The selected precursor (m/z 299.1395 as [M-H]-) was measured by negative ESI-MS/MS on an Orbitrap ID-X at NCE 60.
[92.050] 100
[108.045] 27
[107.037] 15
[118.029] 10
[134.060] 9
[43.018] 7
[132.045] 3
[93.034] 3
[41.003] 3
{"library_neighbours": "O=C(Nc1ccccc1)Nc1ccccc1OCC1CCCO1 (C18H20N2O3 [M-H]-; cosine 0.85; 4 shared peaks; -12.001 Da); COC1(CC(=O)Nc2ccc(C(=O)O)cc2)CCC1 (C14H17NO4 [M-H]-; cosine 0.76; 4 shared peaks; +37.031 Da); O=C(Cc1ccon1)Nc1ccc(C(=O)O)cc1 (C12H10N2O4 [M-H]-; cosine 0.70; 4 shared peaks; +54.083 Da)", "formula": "C17H20N2O3", "smiles": "c1ccc(NC(=O)Nc2ccccc2OCCOCC)cc1", "name": "N-[2-(2-ethoxyethoxy)phenyl]-N'-phenylurea"}
